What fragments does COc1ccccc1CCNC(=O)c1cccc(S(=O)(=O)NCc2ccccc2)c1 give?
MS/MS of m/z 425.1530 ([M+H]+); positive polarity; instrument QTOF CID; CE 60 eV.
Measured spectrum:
77.0387 (480), 79.0542 (213), 91.0543 (503), 103.0543 (232), 105.0338 (999), 105.0702 (514), 121.0289 (292), 135.0811 (263)
Collision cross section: 192.9
